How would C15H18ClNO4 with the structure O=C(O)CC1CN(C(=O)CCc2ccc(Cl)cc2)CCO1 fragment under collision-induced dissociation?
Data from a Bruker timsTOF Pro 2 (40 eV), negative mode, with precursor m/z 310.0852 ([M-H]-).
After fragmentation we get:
139.0342 9
144.0644 5
165.0085 4
183.0218 100
CCS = 173.5
